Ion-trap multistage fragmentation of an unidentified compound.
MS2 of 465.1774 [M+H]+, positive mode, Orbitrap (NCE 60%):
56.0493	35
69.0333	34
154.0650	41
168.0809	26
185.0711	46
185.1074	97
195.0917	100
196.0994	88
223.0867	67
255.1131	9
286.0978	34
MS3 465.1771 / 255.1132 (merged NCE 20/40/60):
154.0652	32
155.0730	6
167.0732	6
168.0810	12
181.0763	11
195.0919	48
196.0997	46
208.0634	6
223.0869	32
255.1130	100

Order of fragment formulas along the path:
C24H25N4O6+, minus C9H10N2O4 gives C15H15N2O2+
FORMULA	C24H24N4O6
SMILES	C(C(C(=O)OC)n1cnc2ccccc2c1=O)C1(O)c2ccccc2N2C(=O)C(C)(C)N(O)C21
NAME	Tryptoquivaline R
